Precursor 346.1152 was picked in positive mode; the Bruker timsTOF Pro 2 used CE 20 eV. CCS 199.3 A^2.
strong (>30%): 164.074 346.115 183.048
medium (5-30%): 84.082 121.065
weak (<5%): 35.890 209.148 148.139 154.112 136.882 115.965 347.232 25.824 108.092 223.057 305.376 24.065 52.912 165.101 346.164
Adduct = [M+H]+
Candidate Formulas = C15H23NO4S2 (+3.1 ppm), C13H20FN5OS2 (-4.1 ppm), C12H25ClFN3OS2 (-9.4 ppm); 73 CHNOPSFCl formulas within 10 ppm
Formula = C15H23NO4S2
Precursor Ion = C15H24NO4S2+
Fragments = 183.048 C9H11O2S+, 164.074 C6H14NO2S+, 84.082 C5H10N+
Smiles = CC(c1ccc(S(C)(=O)=O)cc1)N1CCCC(S(C)(=O)=O)C1
